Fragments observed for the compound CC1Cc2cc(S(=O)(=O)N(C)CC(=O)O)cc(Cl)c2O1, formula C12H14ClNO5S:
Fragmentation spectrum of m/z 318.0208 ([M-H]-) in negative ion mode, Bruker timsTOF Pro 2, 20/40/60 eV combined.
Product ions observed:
Medium at m/z 167.027,260.015,318.021.
Strong at m/z 230.989.
CCS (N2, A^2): 174.8
